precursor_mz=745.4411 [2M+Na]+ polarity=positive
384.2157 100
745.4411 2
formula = C21H31NO4
fragments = 384.2157 C21H31NNaO4+
instrument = Bruker timsTOF Pro 2
collision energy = 20 eV
ccs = 260.3
